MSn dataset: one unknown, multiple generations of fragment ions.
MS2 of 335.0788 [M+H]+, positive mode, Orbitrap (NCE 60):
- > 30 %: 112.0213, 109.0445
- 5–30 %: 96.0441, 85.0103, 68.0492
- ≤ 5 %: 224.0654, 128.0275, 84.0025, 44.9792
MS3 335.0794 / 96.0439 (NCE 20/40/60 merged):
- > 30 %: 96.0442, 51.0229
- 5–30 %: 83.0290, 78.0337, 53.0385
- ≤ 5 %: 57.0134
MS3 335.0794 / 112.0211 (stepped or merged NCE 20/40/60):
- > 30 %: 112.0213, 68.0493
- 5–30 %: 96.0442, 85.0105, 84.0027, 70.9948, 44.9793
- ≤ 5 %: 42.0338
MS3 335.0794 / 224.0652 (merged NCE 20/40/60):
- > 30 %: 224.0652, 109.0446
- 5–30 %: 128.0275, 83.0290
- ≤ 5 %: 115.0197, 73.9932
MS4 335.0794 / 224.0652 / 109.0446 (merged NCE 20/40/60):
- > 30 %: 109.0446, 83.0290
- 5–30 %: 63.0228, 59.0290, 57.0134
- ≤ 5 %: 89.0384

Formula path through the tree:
C15H16FN4S2+, minus C12H12FS2 gives C3H4N4+
C15H16FN4S2+, minus C10H10FN3S gives C5H6NS+
C15H16FN4S2+, minus C5H5NS gives C10H11FN3S+, minus C3H5N3S gives C7H6F+
Molecular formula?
C15H15FN4S2
Translate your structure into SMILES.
Cc1nnc(SCc2ccccc2F)n1NCc1cccs1
